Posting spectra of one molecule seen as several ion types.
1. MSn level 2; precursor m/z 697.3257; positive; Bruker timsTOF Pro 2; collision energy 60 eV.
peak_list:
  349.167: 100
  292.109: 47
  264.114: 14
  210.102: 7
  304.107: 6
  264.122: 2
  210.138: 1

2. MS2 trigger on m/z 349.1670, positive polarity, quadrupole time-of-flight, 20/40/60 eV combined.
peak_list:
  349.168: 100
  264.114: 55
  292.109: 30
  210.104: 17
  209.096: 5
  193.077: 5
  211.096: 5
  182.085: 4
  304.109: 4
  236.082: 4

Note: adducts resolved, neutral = 348.1592 from 697.3257 as [2M+H]+; 348.1597 from 349.1670 as [M+H]+.
- What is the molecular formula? C20H20N4O2
- Base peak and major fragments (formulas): from the [M+H]+ precursor, 292.109 C17H14N3O2+, 264.114 C16H14N3O+, 210.104 C13H12N3+, 193.077 C13H9N2+, 182.085 C12H10N2+
- Please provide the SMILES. CCN1CC(C(=O)Nc2cccc(-c3nc4ccccc4[nH]3)c2)CC1=O
